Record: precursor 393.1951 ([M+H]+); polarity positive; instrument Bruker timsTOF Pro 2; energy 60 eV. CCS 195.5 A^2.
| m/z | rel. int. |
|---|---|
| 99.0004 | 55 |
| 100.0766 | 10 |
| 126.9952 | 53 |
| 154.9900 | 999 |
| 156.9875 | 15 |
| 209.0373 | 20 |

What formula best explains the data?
C21H29ClN2O3
Precursor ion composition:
C21H30ClN2O3+
Q: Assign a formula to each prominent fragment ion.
154.9900 C7H4ClO2+, 126.9952 C6H4ClO+, 99.0004 C5H4Cl+
Annotated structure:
c1(Cl)cc(OC2CCC2)ccc1C(=O)N1CCCC(CN2CCOCC2)C1
What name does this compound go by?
4-{[(3R)-1-(2-chloro-4-cyclobutoxybenzoyl)piperidin-3-yl]methyl}morpholine
